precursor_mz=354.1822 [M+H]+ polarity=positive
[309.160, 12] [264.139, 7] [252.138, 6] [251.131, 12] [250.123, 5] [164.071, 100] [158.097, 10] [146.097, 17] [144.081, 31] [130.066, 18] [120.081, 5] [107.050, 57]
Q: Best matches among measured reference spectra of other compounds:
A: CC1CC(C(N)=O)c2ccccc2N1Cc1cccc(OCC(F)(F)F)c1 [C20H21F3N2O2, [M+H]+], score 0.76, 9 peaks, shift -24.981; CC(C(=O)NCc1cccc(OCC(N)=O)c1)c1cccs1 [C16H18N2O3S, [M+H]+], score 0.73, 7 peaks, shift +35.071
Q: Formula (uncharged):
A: C20H23N3O3
Q: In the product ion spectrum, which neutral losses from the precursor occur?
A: CH3NO (formamide (or NH3 + CO)) to 309.160
Q: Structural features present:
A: amide, aniline nitrogen, benzene ring
Q: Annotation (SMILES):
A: CC1CC(C(N)=O)c2ccccc2N1Cc1cccc(OCC(N)=O)c1
Q: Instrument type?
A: Bruker timsTOF Pro 2
Q: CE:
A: 40 eV
Q: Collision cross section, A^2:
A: 178.1
